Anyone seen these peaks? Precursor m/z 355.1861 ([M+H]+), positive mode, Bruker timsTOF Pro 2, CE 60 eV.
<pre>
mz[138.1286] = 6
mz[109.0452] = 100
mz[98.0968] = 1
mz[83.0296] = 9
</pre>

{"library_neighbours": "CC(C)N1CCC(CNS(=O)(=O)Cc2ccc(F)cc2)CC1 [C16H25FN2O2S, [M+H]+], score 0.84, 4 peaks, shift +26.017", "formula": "C18H27FN2O2S", "fragments": "138.1286 C9H16N+; 109.0452 C7H6F+", "diagnostic_ions": "109.0452 = fluorobenzyl", "rdbe": "6", "smiles": "CC1CCC(C)N1C1CCCN(S(=O)(=O)Cc2ccc(F)cc2)C1"}
